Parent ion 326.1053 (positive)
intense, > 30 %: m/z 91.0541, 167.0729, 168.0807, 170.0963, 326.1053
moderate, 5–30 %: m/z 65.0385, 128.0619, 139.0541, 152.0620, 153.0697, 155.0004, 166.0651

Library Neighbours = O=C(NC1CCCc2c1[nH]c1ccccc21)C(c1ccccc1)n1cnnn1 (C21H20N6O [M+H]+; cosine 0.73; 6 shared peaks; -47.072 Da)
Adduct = [M+H]+
Neutral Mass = 325.0982
Candidate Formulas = C18H16ClN3O (-0.5 ppm), C9H17F5N3O2P (+0.5 ppm), C14H17FN3O3P (-3.5 ppm); 26 CHNOPSFCl formulas within 5 ppm
Formula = C18H16ClN3O
Diagnostic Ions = 91.0541 = benzyl/tropylium
Rdbe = 12
Smiles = O=C(Nc1ccc(Cl)nc1)C(Cc1ccccc1)n1cccc1
Instrument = Orbitrap ID-X, MSn scans merged into one pseudo-MS2
Collision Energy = stepped or merged NCE 20/30/40/60
